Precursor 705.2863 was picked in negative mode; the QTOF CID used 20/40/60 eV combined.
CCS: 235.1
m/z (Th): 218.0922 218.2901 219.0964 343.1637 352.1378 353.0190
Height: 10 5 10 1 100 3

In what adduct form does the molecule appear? [2M-H]-. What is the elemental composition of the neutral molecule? C16H18F3N5O. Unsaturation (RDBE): 9.
